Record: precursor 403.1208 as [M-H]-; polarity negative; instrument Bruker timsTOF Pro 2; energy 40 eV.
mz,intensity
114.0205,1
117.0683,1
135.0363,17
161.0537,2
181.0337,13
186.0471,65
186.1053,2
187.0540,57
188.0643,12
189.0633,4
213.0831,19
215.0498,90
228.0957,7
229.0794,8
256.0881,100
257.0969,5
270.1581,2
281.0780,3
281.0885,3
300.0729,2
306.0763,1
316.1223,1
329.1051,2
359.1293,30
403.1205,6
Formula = C22H17FN4O3
Name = 3-{9-fluoro-2-oxo-3-phenyl-2H-[1,2,4]triazino[2,3-c]quinazolin-6-yl}cyclopentane-1-carboxylic acid
Smiles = O=C(O)C1CCC(c2nc3cc(F)ccc3c3nc(=O)c(-c4ccccc4)nn23)C1
